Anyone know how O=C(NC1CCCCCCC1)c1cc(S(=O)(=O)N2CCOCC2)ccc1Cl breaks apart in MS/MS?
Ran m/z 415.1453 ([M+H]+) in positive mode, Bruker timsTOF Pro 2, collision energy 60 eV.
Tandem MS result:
DOMINANT (30-100%): 86.0600 [C4H8NO+], 98.9996, 154.0057 [C7H5ClNO+], 126.0109 [C6H5ClN+], 69.0700 [C5H9+], 138.9948 [C7H4ClO+], 87.0674 [C4H9NO+], 136.9791 [C7H2ClO+]
INTERMEDIATE (5-30%): 90.0337
